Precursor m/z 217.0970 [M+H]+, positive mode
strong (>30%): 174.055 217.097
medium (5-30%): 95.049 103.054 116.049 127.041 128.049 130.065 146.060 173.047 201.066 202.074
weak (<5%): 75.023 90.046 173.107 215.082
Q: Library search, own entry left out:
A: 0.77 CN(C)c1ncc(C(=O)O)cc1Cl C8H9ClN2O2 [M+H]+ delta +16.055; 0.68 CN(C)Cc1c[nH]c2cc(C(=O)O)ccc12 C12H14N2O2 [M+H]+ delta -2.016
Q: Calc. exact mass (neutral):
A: 216.0899
Q: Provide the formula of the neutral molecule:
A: C12H12N2O2
Q: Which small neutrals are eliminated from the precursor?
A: CH3 (a methyl radical) to 202.074
Q: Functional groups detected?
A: carboxylic acid, benzene ring, pyridine
Q: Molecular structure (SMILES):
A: CN(C)c1cc(C(=O)O)c2ccccc2n1
Q: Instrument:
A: Orbitrap ID-X, MSn scans merged into one pseudo-MS2
Q: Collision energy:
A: merged NCE 20/40/45/60
